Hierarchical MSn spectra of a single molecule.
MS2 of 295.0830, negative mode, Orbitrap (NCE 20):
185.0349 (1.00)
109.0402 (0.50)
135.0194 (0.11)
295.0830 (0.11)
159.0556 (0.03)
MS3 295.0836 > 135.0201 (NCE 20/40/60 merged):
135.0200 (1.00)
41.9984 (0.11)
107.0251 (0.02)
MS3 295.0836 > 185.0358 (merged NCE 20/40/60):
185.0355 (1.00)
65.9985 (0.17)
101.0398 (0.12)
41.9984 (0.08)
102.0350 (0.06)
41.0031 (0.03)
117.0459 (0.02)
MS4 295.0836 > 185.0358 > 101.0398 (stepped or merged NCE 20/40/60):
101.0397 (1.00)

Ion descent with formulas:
C15H11N4O3- -(C9H8N2O)-> C6H3N2O2-
C15H11N4O3- -(C5H6N2O)-> C10H5N2O2-
Ionization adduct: [M-H]-. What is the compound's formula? C15H12N4O3. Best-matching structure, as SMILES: O=C(Cc1n[nH]c(=O)c2ccccc12)Nc1ccc[nH]c1=O.
